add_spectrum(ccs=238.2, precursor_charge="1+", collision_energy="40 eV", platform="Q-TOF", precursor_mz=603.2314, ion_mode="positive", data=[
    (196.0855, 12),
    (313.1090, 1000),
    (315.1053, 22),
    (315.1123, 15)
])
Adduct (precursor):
[2M+Na]+
Formula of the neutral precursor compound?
C14H18N4OS
Q: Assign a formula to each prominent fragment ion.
313.1090 C14H18N4NaOS+
Unsaturation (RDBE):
8
